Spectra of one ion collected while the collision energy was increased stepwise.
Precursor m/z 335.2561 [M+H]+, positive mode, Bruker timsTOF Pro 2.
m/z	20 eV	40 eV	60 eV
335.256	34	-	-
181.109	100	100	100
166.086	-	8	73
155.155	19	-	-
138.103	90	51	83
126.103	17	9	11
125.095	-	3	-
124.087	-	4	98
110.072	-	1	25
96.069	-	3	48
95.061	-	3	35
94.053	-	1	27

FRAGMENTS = 181.109 C8H13N4O+; 166.086 C7H10N4O+; 155.155 C9H19N2+; 138.103 C7H12N3+; 126.103 C6H12N3+; 124.087 C6H10N3+; 110.072 C5H8N3+; 96.069 C5H8N2+
FORMULA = C17H30N6O
SMILES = CC1CN(C(=O)NCc2cnc(N(C)C)n2C)CCN(C2CC2)C1
NAME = 4-cyclopropyl-N-{[2-(dimethylamino)-1-methyl-1H-imidazol-5-yl]methyl}-6-methyl-1,4-diazepane-1-carboxamide
